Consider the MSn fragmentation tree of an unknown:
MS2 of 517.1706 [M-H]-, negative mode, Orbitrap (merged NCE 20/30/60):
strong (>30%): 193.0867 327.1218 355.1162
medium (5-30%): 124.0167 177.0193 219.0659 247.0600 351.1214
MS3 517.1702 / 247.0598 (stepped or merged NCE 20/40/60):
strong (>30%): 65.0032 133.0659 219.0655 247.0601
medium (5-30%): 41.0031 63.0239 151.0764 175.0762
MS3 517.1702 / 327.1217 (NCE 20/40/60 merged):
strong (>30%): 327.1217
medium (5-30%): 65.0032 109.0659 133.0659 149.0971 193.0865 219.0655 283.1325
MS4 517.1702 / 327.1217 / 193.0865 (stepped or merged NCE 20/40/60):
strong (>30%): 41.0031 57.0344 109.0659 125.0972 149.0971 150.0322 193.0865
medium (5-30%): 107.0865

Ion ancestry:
C26H29O11-, minus C13H18O6 gives C13H11O5-
C26H29O11-, minus C7H10O6 gives C19H19O5-, minus C8H6O2 gives C11H13O3-
formula: C26H30O11
class: Phenylpropanoids and polyketides > Flavonoids > Flavonoid glycosides
name: Phellamurin
smiles: CC(C)=CCc1c(OC2OC(CO)C(O)C(O)C2O)cc(O)c2c1OC(c1ccc(O)cc1)C(O)C2=O
reported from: Phellodendron amurense, Phellodendron chinense, Epimedium pubescens
